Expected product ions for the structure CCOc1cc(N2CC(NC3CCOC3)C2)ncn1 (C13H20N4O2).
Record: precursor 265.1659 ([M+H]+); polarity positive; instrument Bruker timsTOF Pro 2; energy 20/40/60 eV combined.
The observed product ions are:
+++ [>30%] | 124.0511 [C5H6N3O+]	265.1667 [C13H21N4O2+]
++ [5-30%] | 79.0300 [C4H3N2+]	150.0670 [C7H8N3O+]	152.0825 [C7H10N3O+]	178.0981 [C9H12N3O+]	237.1353 [C11H17N4O2+]
+ [<5%] | 138.0669 [C6H8N3O+]
Ion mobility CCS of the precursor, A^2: 167.1
